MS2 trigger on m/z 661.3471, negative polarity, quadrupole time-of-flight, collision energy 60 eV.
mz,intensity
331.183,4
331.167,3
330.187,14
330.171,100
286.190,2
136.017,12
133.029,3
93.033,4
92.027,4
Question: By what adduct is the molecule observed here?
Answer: [2M-H]-
Question: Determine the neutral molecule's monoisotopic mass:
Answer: 331.1784
Question: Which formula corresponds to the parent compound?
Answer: C19H25NO4
Question: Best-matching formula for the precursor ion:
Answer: C38H49N2O8-
Question: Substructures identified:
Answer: ester, amide, phenol, benzene ring, pyrrolidine
Question: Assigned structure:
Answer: CC1(C)CC2CC(C)(CN2C(=O)COC(=O)c2ccc(O)cc2)C1
